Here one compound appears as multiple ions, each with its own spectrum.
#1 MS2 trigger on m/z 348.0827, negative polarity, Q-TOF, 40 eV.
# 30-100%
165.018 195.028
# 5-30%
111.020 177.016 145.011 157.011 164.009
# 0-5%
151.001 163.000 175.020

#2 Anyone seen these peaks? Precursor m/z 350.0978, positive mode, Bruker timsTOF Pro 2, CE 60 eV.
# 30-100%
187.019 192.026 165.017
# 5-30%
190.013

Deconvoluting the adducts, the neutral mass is 349.0900 from 348.0827 as [M-H]-, 349.0905 from 350.0978 as [M+H]+.
Question: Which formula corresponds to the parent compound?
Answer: C16H16FN3O3S
Question: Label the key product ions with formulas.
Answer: from the [M+H]+ precursor, 192.026 C10H7FNS+; 190.013 C10H5FNS+; 165.017 C9H6FS+
Question: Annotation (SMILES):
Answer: COCc1c(C(=O)NC(C)c2nc(C)no2)sc2cccc(F)c12
